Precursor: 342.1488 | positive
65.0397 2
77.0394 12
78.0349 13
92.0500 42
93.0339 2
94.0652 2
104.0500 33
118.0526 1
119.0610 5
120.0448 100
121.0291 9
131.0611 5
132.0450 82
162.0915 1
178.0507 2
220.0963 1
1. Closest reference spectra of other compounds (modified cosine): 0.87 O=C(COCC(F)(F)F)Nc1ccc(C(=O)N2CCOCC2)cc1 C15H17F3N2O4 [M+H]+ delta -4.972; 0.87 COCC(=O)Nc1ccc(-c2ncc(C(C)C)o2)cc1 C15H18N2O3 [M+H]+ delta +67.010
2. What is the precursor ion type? [M+H]+
3. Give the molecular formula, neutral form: C15H23N3O4S
4. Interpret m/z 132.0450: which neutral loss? C7H18N2O3S
5. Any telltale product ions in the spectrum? 77.0394 = phenyl
6. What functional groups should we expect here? amide, benzene ring
7. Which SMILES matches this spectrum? CC(C)OCC(=O)Nc1ccc(C(=O)N=S(C)(=O)N(C)C)cc1
8. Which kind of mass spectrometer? Bruker timsTOF Pro 2
9. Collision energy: 60 eV
10. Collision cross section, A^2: 187.9
